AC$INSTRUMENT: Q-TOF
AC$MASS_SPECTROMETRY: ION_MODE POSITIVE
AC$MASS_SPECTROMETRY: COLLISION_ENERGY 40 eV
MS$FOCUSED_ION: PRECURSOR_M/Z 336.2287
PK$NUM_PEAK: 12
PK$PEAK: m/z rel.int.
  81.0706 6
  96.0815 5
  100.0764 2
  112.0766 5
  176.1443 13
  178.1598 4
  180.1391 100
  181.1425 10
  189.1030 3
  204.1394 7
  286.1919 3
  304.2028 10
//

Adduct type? [M+H]+
Which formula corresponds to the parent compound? C18H29N3O3
Which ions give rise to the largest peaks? 304.2028 C17H26N3O2+; 180.1391 C11H18NO+; 176.1443 C12H18N+
Give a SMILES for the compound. COC1(CN2CCCC(O)(Cc3nc(C4CC4)no3)C2)CCCC1
